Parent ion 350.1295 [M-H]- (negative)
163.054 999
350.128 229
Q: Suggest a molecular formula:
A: C15H21N5O3S
Q: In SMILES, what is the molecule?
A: C(Cc1cn2ccccc2n1)NC(=O)N1CCC(NS(C)(=O)=O)C1
Q: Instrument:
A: Bruker timsTOF Pro 2
Q: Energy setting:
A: 20 eV
Q: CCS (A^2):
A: 177.2
